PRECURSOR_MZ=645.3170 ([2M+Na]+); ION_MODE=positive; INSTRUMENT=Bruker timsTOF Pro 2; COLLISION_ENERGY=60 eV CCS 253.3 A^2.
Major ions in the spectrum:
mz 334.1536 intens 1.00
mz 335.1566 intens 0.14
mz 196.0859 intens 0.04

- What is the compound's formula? C18H21N3O2
- Annotation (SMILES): c1cc2c(c(-c3noc(C4CC45CCOCC5)n3)n1)CCCC2
